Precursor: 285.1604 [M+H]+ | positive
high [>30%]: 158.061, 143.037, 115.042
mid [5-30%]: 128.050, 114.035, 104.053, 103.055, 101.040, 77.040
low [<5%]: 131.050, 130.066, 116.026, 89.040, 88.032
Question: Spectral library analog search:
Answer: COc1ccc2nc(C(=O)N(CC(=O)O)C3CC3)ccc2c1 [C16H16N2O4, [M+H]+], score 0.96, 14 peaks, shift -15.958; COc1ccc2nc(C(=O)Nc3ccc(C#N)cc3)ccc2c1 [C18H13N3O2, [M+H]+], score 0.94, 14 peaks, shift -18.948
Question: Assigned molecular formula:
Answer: C17H20N2O2
Question: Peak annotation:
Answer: 158.061 C10H8NO+; 143.037 C9H5NO+; 115.042 C8H5N+
Question: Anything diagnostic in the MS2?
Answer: 77.040 = phenyl
Question: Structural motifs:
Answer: amide; methoxy; benzene ring; pyridine; piperidine
Question: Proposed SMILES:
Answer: COc1ccc2nc(C(=O)N3CCCC(C)C3)ccc2c1
Question: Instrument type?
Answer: Bruker timsTOF Pro 2
Question: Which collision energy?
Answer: 60 eV
Question: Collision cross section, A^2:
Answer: 168.7
